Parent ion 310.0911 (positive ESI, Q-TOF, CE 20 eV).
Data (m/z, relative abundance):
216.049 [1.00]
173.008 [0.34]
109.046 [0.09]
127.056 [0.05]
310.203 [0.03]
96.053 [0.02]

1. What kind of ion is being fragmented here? [M+H]+
2. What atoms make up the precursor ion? C15H17FNO3S+
3. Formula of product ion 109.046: C7H6F+
4. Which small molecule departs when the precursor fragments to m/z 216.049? C6H6O
5. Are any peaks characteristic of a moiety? 109.046 = fluorobenzyl
6. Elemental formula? C15H16FNO3S
7. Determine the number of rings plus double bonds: 8
8. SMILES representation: Cc1ccc(F)cc1S(=O)(=O)NCCOc1ccccc1
